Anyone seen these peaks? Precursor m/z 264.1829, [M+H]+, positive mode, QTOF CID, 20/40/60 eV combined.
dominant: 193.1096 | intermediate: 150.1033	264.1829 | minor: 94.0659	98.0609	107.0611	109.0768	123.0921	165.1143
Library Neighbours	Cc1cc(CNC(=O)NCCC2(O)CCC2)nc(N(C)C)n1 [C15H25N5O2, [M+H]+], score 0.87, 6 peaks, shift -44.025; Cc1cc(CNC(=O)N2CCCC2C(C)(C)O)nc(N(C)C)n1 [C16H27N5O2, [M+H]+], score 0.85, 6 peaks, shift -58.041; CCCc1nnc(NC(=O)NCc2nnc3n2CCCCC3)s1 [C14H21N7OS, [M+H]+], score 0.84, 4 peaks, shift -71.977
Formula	C13H21N5O
Smiles	Cc1cc(CNC(=O)N2CCCC2)nc(N(C)C)n1
